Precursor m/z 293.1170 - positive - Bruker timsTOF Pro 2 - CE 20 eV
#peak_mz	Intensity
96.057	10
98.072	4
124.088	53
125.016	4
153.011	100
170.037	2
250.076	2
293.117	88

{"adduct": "[M+H]+", "formula": "C14H17ClN4O", "fragments": "153.011 C8H6ClO+, 125.016 C7H6Cl+, 124.088 C6H10N3+, 98.072 C4H8N3+, 96.057 C4H6N3+", "diagnostic_ions": "125.016 = chlorobenzyl", "smiles": "CCn1ncnc1C(C)NC(=O)c1cc(C)cc(Cl)c1", "name": "3-chloro-N-[1-(1-ethyl-1H-1,2,4-triazol-5-yl)ethyl]-5-methylbenzamide"}
